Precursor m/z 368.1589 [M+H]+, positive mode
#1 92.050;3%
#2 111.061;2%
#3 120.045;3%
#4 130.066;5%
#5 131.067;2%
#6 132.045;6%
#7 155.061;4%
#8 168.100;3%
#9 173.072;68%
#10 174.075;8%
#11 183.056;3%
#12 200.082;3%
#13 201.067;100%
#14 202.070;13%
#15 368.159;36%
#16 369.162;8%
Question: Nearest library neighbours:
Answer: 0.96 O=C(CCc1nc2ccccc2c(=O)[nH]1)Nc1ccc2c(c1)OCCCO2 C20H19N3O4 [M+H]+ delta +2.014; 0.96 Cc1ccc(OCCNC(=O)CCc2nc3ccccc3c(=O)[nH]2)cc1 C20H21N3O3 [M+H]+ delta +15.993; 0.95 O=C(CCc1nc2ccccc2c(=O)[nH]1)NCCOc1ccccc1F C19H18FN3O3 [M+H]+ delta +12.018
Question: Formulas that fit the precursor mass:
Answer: C15H22ClN7O2 (-2.0 ppm), C18H20F3N3O2 (+2.3 ppm), C8H18F5N9O2 (+3.4 ppm), C11H17F4N9O (+6.5 ppm); 77 CHNOPSFCl formulas within 10 ppm
Question: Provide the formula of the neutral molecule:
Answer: C18H20F3N3O2
Question: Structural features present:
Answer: amide; benzene ring; pyrimidine; trifluoromethyl
Question: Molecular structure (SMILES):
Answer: O=C(CCc1nc2ccccc2c(=O)[nH]1)NC1CCCC(C(F)(F)F)C1
Question: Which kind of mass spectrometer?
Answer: Bruker timsTOF Pro 2
Question: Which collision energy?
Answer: stepped 20/40/60 eV
Question: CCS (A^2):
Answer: 189.5
